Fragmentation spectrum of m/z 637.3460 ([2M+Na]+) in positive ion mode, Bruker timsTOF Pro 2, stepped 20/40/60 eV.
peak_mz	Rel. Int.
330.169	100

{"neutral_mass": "307.1784", "formula": "C17H25NO4", "fragments": "330.169 C17H25NNaO4+"}
